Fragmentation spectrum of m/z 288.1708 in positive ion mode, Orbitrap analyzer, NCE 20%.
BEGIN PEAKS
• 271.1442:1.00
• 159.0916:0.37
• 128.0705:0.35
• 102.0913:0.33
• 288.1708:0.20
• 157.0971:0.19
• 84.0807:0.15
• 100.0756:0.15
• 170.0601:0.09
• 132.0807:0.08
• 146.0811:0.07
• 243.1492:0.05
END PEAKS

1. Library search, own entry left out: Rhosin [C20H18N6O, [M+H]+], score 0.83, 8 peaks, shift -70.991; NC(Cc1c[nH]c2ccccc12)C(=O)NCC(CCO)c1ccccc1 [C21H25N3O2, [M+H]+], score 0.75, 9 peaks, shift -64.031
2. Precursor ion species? [M+H]+
3. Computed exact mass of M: 287.1634
4. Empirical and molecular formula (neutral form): C16H21N3O2
5. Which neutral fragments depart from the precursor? H3N (ammonia) to 271.1442
6. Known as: (2R)-2-amino-1-(3-hydroxypiperidin-1-yl)-3-(1H-indol-3-yl)propan-1-one
7. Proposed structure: C1CCN(C(=O)C(N)Cc2c[nH]c3ccccc23)CC1O
